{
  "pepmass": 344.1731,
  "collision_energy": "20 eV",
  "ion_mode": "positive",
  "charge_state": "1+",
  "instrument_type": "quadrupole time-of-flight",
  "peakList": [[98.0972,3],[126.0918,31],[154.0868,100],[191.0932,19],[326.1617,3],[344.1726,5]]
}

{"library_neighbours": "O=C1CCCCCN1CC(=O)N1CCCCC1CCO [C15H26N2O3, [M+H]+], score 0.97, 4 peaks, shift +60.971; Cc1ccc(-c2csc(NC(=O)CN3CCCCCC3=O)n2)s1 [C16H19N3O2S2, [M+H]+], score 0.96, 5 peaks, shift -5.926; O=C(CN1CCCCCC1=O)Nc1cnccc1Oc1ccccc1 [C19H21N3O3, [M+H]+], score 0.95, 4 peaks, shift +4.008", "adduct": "[M+H]+", "candidate_formulas": "C10H27ClN7O2P (+1.7 ppm), C17H21N5O3 (+4.0 ppm), C12H22ClN9O (+6.5 ppm); 42 CHNOPSFCl formulas within 10 ppm", "formula": "C17H21N5O3", "precursor_ion": "C17H22N5O3+", "fragments": "326.1617 C17H20N5O2+, 191.0932 C9H11N4O+, 154.0868 C8H12NO2+, 126.0918 C7H12NO+, 98.0972 C6H12N+", "smiles": "c1(-c2ccccc2OC)nnc(NC(=O)CN2CCCCCC2=O)[nH]1"}
